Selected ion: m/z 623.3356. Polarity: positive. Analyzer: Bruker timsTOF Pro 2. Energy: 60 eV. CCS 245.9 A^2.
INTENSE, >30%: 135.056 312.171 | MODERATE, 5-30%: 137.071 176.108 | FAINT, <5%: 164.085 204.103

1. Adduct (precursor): [2M+H]+
2. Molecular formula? C18H21N3O2
3. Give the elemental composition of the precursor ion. C36H43N6O4+
4. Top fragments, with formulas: 312.171 C18H22N3O2+; 137.071 C7H9N2O+; 135.056 C7H7N2O+
5. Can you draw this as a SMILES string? CNc1ccc(C(=O)N2CCc3cccc(OC)c3CC2)cn1
